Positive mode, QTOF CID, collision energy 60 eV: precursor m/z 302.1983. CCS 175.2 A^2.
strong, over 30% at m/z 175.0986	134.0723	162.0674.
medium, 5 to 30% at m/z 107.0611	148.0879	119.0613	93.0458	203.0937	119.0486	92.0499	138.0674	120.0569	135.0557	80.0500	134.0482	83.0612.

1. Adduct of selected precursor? [M+H]+
2. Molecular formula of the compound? C16H23N5O
3. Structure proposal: C(C)C(CC=C)NC(=O)c1c(C)nn(C)c1-n1ccnc1C
